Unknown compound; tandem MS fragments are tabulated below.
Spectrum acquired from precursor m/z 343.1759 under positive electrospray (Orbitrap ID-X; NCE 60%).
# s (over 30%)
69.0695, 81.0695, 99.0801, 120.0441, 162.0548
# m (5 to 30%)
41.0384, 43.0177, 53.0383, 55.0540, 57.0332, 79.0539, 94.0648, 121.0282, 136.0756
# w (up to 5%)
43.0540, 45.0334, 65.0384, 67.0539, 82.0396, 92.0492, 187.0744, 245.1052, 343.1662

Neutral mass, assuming [M+H]+: 343.1759 - 1.0073 = 342.1686 Da.
A 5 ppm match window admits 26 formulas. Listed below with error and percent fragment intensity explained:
C13H23ClN8O +0.8 ppm, 100%
C12H23N8O2P +1.4 ppm, 100%
C18H22N4O3 -1.7 ppm, 100%
C11H19FN10O2 +2.9 ppm, 100%
C15H23FN4O4 -5.0 ppm, 99%
Equal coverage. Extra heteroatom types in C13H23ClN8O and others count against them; C18H22N4O3 stands (-1.7 ppm, RDBE 10).
Fragments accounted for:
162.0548 C9H8NO2+, loss of C9H15N3O
120.0441 C7H6NO+, loss of C11H17N3O2
99.0801 C6H11O+, loss of C12H12N4O2
81.0695 C6H9+, loss of C12H14N4O3
79.0539 C6H7+, loss of C12H16N4O3
69.0695 C5H9+, loss of C13H14N4O3
57.0332 C3H5O+, loss of C15H18N4O2
43.0177 C2H3O+, loss of C16H20N4O2
41.0384 C3H5+, loss of C15H18N4O3
Pieces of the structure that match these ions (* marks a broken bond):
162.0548 *C(=O)c1ccc(NC(C)=O)cc1
99.0801 *CC1CCOCC1
79.0539 *c1ccc(*)cc1
Structure: CC(=O)Nc1ccc(C(=O)Nc2cnn(CC3CCOCC3)c2)cc1 (C18H22N4O3).
